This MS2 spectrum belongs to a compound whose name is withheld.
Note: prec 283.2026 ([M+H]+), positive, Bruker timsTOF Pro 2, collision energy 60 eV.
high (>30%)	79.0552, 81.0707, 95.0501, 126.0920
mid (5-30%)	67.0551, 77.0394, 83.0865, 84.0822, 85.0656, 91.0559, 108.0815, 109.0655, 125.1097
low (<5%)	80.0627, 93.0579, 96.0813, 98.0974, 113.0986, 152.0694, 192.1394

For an [M+H]+ ion, the uncharged species has mass 283.2026 - 1.0073 = 282.1953 Da.
A 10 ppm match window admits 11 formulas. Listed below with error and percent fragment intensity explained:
C15H26N2O3 +3.5 ppm, 95%
C13H23FN6 -5.3 ppm, 57%
C9H27N6O2P +7.1 ppm, 16%
Checked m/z 95.0501 again - fits C6H7O+ under C15H26N2O3, nothing fits under C13H23FN6.
Best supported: C15H26N2O3, mass error +3.5 ppm, RDBE 4.
Major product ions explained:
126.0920 C7H12NO+, loss of C8H15NO2
95.0501 C6H7O+, loss of C9H20N2O2
83.0865 C6H11+, loss of C9H16N2O3
81.0707 C6H9+, loss of C9H18N2O3
79.0552 C6H7+, loss of C9H20N2O3
Annotated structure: 3-(1-ethoxycyclopentaneamido)cyclohexane-1-carboxamide (C15H26N2O3), CCOC1(C(=O)NC2CCCC(C(N)=O)C2)CCCC1
